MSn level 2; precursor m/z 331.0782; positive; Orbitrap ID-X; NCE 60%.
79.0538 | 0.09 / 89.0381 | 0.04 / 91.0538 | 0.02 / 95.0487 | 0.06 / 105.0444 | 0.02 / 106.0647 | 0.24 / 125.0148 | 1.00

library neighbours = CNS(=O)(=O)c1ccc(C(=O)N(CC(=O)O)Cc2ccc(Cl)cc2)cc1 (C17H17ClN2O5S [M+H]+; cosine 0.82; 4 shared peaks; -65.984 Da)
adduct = [M+H]+
formula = C16H15ClN4S
fragments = 125.0148 C7H6Cl+, 106.0647 C7H8N+, 89.0381 C7H5+, 79.0538 C6H7+
smiles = Clc1ccccc1CSc1nncn1NCc1ccccc1
